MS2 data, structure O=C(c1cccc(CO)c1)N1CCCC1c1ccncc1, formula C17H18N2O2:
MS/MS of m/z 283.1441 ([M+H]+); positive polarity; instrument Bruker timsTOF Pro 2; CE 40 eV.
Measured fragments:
strong (>30%): 89.039 91.054 119.050 135.045
medium (5-30%): 80.049 107.049
weak (<5%): 77.039 94.065 131.050 147.092 148.100
CCS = 173.5
